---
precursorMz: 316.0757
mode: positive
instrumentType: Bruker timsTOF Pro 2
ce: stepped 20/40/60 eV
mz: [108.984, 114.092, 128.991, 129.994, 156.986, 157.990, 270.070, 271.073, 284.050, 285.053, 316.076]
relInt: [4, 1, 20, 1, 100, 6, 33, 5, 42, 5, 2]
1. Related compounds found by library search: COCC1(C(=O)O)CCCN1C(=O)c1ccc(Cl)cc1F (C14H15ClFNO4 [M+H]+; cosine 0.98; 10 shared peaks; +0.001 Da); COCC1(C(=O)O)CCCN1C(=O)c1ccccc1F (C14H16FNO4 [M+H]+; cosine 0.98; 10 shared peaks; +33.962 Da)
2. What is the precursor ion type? [M+H]+
3. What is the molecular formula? C14H15ClFNO4
4. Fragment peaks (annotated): 284.050 C13H12ClFNO3+; 270.070 C13H14ClFNO2+; 156.986 C7H3ClFO+; 128.991 C6H3ClF+; 108.984 C6H2Cl+
5. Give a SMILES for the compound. COCC1(C(=O)O)CCCN1C(=O)c1c(F)cccc1Cl
